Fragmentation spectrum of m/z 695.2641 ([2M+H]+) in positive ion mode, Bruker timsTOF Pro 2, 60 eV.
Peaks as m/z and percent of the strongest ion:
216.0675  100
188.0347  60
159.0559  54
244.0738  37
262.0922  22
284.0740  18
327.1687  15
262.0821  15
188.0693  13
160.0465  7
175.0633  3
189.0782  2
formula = C17H18FN3O4
fragments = 262.0821 C12H12N3O4+
smiles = Cc1c(C(=O)OCC2CC(F)C2)nnn1-c1ccc2c(c1)OCCO2
name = (3-fluorocyclobutyl)methyl 1-(2,3-dihydro-1,4-benzodioxin-6-yl)-5-methyl-1H-1,2,3-triazole-4-carboxylate
